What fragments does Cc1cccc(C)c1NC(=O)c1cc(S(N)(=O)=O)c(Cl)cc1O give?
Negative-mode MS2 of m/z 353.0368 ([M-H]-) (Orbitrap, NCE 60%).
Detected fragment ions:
41.9982 (3) = CNO-,
77.9651 (100) = NO2S-,
78.0345 (8),
94.0294 (7),
104.0138 (2),
105.0216 (6),
120.0814 (6) = C8H10N-,
122.0243 (17),
125.9872 (4),
126.9951 (66) = C6H4ClO-,
141.9825 (3),
169.9913 (16) = C6H4NO3S-,
195.9705 (3) = C7H2NO4S-,
256.0525 (4) = C15H11ClNO-,
273.0550 (15) = C15H12ClNO2-,
274.0631 (12) = C15H13ClNO2-
